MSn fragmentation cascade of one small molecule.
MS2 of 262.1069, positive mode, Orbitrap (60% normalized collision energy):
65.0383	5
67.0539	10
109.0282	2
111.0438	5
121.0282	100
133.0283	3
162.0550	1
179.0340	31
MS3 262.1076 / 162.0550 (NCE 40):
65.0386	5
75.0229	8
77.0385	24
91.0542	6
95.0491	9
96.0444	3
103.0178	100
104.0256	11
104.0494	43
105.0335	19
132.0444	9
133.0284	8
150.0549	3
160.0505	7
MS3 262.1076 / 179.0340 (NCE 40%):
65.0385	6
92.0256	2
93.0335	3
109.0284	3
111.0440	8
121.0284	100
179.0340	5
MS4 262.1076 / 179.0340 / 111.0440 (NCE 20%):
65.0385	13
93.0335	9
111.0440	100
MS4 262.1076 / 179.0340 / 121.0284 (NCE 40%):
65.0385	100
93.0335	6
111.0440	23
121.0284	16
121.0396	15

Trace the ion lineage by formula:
C14H16NO4+, minus C5H8O2 gives C9H8NO2+
C14H16NO4+, minus C5H9N gives C9H7O4+, minus C2H2O2 gives C7H5O2+
ADDUCT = [M+H]+
FORMULA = C14H15NO4
SMILES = O=C(O)COc1ccc(C(=O)N2CC=CCC2)cc1
